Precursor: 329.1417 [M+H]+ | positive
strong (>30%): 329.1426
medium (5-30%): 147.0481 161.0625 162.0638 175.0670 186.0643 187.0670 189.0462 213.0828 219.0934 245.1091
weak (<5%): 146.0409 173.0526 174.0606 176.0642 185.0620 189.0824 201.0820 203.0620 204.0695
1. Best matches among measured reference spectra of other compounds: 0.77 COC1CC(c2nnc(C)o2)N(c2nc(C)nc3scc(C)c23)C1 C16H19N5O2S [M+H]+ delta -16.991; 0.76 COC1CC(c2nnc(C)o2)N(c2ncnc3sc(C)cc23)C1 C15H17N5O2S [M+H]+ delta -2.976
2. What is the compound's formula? C17H17FN4O2
3. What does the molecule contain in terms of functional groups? methoxy, benzene ring, pyridine, pyrrolidine, aryl fluoride
4. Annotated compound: 7-fluoro-4-[(2R,4R)-4-methoxy-2-(5-methyl-1,3,4-oxadiazol-2-yl)pyrrolidin-1-yl]quinoline
5. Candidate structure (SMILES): COC1CC(c2nnc(C)o2)N(c2ccnc3cc(F)ccc23)C1
6. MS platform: Bruker timsTOF Pro 2
7. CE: 20/40/60 eV combined
8. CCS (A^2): 174.9
